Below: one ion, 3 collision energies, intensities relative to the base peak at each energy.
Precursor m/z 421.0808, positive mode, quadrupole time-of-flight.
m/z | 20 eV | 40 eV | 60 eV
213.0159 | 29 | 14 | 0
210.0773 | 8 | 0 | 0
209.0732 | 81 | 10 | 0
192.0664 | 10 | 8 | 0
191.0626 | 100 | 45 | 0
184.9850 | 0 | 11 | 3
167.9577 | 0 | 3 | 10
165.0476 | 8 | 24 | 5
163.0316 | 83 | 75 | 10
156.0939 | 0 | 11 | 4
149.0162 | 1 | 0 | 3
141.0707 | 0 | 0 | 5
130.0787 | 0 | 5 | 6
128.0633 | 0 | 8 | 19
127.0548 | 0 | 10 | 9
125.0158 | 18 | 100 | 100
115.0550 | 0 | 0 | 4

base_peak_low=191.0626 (C12H12Cl+); base_peak_high=125.0158 (C7H6Cl+)
1. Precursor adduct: [M+H]+
2. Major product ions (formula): 213.0159 C8H9N2OS2+; 209.0732 C12H14ClO+; 191.0626 C12H12Cl+; 163.0316 C10H8Cl+; 156.0939 C12H12+; 128.0633 C10H8+; 125.0158 C7H6Cl+
3. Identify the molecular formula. C20H21ClN2O2S2
4. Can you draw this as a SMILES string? CCn1c(SC(c2ccc(Cl)cc2)C2CCOCC2)nc2ccsc2c1=O
